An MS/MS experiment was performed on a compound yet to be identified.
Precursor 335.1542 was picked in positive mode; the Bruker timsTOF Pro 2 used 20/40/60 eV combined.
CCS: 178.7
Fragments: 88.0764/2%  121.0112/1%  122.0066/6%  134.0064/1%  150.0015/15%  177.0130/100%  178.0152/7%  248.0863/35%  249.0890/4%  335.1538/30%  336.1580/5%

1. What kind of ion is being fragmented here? [M+H]+
2. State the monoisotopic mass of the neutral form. 334.1463
3. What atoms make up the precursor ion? C16H23N4O2S+
4. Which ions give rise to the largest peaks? 248.0863 C12H14N3OS+, 177.0130 C8H5N2OS+
5. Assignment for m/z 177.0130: C8H5N2OS+
6. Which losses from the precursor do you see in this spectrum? C4H9NO (morpholine) to 248.0863
7. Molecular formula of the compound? C16H22N4O2S
8. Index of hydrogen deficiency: 8
9. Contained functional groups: amide, tertiary amine, morpholine, thiophene, pyrazole
10. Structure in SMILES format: CC(C)(CNC(=O)c1c[nH]nc1-c1ccsc1)N1CCOCC1
